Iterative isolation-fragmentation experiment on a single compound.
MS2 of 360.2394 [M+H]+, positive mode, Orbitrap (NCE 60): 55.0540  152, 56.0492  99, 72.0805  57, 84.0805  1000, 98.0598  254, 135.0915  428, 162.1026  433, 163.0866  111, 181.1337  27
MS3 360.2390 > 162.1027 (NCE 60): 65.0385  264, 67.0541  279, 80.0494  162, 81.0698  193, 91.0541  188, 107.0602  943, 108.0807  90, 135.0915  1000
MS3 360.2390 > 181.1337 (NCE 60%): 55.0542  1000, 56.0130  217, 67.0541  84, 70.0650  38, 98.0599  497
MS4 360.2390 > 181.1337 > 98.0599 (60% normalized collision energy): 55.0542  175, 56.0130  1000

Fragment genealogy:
C19H30N5O2+ -(C10H18N2O2)-> C9H12N3+
C19H30N5O2+ -(C9H13N3O)-> C10H17N2O+ -(C5H9N)-> C5H8NO+
Q: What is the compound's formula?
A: C19H29N5O2
Q: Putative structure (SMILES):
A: O=C(Cc1n[nH]c2c1CCCC2)NC1CCCN(C(=O)N2CCCC2)C1
